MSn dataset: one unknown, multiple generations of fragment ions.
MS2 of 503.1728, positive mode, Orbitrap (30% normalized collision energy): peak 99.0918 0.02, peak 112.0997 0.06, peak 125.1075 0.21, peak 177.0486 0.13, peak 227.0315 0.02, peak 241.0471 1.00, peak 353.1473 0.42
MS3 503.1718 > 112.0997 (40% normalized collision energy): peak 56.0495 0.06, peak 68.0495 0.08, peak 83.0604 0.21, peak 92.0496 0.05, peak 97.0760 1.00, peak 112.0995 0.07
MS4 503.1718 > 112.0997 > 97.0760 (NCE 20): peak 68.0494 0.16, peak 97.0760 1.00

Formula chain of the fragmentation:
C23H31N6OS3+ -(C17H19N4OS3)-> C6H12N2+ -(CH3)-> C5H9N2+
1. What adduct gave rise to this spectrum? [M+H]+
2. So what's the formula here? C23H30N6OS3
3. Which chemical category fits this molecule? Carboxylic acids and derivatives / Amino acids, peptides, and analogues
4. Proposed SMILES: CSc1cc(C)nc(SC)c1NC(=O)CN1CCN(CCSc2nc3ccccc3[nH]2)CC1
